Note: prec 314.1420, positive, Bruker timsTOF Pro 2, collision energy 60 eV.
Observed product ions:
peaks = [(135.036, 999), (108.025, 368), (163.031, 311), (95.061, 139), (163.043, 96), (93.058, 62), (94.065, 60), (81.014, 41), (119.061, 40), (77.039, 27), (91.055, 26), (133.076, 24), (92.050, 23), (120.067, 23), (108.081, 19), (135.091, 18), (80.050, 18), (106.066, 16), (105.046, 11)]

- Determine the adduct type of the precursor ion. [M+H]+
- What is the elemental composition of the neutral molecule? C16H16FN5O
- Functional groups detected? amide; benzene ring; pyrrolidine; imidazole; pyrazole; aryl fluoride
- Structure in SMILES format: n1(C)cc(C2CCCN2C(=O)c2cc(F)cc3[nH]cnc23)cn1
